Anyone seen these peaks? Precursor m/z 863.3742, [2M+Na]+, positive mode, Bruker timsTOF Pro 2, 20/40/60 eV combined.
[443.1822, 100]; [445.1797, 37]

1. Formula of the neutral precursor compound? C21H29ClN4O3
